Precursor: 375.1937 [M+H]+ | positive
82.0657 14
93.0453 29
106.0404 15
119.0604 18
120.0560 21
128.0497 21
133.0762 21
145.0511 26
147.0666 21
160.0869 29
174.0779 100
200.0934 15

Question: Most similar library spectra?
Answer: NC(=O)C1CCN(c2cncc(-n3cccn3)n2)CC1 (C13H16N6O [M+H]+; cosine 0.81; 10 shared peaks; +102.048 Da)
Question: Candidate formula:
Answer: C21H22N6O
Question: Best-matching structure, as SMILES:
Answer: O=C(C1CCN(c2cncc(-n3cccn3)n2)CC1)N1CCc2ccccc21
Question: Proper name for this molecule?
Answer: 1-{1-[6-(1H-pyrazol-1-yl)pyrazin-2-yl]piperidine-4-carbonyl}-2,3-dihydro-1H-indole
Question: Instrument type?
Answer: Bruker timsTOF Pro 2
Question: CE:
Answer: 60 eV
Question: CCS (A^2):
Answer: 192.8
